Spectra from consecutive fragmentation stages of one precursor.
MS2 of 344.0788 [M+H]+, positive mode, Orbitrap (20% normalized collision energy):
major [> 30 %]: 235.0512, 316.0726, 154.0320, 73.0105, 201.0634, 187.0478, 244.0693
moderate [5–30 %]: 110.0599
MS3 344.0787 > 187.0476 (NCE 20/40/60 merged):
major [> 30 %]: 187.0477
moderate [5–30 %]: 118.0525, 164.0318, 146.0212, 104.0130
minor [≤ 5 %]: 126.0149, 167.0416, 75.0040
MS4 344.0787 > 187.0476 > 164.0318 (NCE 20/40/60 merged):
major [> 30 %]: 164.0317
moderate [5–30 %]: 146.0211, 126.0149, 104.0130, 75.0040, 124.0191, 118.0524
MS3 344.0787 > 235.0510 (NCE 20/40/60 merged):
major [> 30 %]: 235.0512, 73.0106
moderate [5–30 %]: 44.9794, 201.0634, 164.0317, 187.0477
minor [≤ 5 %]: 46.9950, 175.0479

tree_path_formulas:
C13H13F3N5OS+ -(C5H7N3OS)-> C8H6F3N2+
Which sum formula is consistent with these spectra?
C13H12F3N5OS
Proposed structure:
Cc1nnsc1C(=O)NC1CN(c2cc(C(F)(F)F)ccn2)C1
